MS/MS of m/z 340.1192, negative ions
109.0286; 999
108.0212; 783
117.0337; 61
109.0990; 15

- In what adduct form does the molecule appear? [M-H]-
- Assigned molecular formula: C19H19NO5
- Top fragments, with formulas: 117.0337 C8H5O-, 109.0286 C6H5O2-, 108.0212 C6H4O2-
- Loss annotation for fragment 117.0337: C11H13NO4
- Output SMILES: CN(CC1COc2ccccc2O1)C(=O)Cc1cccc(C(=O)O)c1
- Which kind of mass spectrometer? Bruker timsTOF Pro 2
- CE: 60 eV
- Collision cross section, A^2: 202.0
